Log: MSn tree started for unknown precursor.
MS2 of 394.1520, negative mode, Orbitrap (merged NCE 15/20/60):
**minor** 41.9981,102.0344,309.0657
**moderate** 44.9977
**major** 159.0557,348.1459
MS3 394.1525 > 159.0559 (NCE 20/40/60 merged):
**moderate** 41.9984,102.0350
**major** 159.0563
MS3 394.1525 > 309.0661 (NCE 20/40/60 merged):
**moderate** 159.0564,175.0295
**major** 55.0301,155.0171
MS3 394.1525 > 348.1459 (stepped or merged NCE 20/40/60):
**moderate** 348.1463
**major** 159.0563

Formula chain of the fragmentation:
C20H20N5O4- -(C11H13N3O3)-> C9H7N2O-
C20H20N5O4- -(CH2O2)-> C19H18N5O2-
Adduct: [M+HCOO]-
Formula: C19H19N5O2
Smiles: O=C(Cc1n[nH]c(=O)c2ccccc12)NC1CCN(c2ccccn2)C1
